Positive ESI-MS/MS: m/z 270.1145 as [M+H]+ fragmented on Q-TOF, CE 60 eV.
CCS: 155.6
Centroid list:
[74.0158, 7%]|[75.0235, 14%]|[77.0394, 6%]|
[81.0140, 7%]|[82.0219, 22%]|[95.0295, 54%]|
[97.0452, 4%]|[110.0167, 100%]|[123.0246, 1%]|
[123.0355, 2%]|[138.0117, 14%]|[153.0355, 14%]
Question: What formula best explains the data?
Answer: C13H16FNO4
Question: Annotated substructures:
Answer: ester, amide, methoxy, benzene ring, aryl fluoride
Question: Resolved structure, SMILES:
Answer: COC(=O)C(C)(C)NC(=O)c1cc(F)ccc1OC
